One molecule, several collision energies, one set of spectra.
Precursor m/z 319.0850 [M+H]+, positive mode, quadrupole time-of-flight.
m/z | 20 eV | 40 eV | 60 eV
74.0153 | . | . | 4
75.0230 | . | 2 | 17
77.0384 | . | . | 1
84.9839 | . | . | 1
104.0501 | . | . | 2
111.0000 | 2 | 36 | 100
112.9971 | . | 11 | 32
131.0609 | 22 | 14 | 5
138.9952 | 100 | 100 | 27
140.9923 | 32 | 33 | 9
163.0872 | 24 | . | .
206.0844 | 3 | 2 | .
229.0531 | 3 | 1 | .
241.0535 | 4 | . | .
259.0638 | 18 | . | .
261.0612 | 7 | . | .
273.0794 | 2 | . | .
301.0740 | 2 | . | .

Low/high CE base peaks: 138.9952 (C7H4ClO+) / 111.0000 (C6H4Cl+).
formula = C16H15ClN2O3
smiles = COCC(=O)Nc1ccccc1NC(=O)c1ccc(Cl)cc1
